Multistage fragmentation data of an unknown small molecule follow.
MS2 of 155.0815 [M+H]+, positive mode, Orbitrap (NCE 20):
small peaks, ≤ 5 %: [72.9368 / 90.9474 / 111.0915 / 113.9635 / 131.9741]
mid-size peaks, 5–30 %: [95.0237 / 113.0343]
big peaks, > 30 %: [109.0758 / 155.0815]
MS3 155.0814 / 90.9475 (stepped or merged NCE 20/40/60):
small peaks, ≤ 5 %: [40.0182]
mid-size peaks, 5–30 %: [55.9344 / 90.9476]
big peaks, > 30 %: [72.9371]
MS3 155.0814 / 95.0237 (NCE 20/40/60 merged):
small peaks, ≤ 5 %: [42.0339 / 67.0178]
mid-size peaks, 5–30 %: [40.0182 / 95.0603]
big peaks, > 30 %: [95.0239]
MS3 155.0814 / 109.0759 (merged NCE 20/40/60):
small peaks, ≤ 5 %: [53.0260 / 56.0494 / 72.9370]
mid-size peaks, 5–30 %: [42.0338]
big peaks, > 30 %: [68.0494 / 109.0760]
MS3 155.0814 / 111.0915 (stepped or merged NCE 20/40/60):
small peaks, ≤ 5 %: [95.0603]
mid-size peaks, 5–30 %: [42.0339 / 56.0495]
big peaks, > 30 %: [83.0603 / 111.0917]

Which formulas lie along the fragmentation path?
C7H11N2O2+, minus C3H8O gives C4H3N2O+
C7H11N2O2+, minus CH2O2 gives C6H9N2+
C7H11N2O2+, minus CO2 gives C6H11N2+
Which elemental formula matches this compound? C7H10N2O2. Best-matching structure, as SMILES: Cc1nn(C)cc1CC(=O)O.
